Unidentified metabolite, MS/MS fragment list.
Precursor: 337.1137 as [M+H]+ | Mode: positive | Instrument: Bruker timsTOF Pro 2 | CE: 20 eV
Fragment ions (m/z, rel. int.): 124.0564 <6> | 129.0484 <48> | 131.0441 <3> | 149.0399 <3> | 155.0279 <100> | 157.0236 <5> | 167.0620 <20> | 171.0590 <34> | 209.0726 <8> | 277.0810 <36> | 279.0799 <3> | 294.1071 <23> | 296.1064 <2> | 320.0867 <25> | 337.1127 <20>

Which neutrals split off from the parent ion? H3N (ammonia) to 320.0867. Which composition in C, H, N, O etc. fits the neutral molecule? C15H17FN4O2S. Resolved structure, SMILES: Cc1nc(NC(=O)CC(NC(N)=O)c2ccccc2F)sc1C.
